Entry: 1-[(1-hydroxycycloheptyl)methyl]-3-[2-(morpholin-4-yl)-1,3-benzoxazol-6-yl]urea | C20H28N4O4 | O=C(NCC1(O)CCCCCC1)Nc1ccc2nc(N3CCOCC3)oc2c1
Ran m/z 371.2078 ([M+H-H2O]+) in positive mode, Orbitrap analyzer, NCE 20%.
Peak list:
strong (>30%): 371.2075 [C20H27N4O3+] 246.0874 [C12H12N3O3+] 126.1274 [C8H16N+]
medium (5-30%): 275.1134 [C13H15N4O3+]
